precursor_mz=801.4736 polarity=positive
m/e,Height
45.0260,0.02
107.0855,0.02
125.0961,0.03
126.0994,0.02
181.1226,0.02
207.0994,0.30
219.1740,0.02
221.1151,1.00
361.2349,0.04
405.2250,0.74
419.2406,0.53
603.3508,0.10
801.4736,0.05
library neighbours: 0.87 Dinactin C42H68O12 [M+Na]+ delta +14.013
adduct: [M+Na]+
formula: C43H70O12
precursor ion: C43H70NaO12+
np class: Polyketides; Polyethers
groups: lactone
name: Trinactin
smiles: CCC1CC2CCC(O2)C(C)C(=O)OC(CC)CC2CCC(O2)C(C)C(=O)OC(CC)CC2CCC(O2)C(C)C(=O)OC(C)CC2CCC(O2)C(C)C(=O)O1
reported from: Streptomyces griseus, Streptomyces globisporus, Streptomyces araujoniae
instrument: Orbitrap ID-X
collision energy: NCE 45%
